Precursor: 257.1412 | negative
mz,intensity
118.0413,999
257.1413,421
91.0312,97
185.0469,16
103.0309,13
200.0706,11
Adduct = [M-H]-
Formula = C14H18N4O
Fragments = 118.0413 C6H4N3-, 91.0312 C5H3N2-
Smiles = CC(C)(C)N1CC(Nc2ccc(C#N)nc2)CC1=O
Instrument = Bruker timsTOF Pro 2
Collision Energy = stepped 20/40/60 eV
Ccs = 166.0
